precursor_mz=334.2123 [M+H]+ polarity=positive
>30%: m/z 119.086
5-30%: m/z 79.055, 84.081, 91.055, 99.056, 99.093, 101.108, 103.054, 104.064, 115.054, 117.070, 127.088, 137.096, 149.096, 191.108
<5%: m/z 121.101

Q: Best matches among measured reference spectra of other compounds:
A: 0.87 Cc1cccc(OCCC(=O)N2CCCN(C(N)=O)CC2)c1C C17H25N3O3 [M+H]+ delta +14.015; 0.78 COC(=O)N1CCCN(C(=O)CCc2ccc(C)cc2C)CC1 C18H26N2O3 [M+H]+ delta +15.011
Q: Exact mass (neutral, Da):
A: 333.2052
Q: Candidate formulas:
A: C18H27N3O3 (-0.7 ppm), C12H28N7O2P (+2.4 ppm), C13H27F4N3O2 (+3.3 ppm), C15H28FN3O4 (-4.1 ppm), C16H32NO4P (-5.6 ppm); 16 CHNOPSFCl formulas within 10 ppm
Q: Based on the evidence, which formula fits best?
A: C18H27N3O3
Q: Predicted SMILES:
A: Cc1cc(C)c(C)c(OCCC(=O)N2CCCN(C(N)=O)CC2)c1
Q: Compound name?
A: 4-[3-(2,3,5-trimethylphenoxy)propanoyl]-1,4-diazepane-1-carboxamide
Q: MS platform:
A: Bruker timsTOF Pro 2
Q: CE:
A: 60 eV
Q: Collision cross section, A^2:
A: 183.2
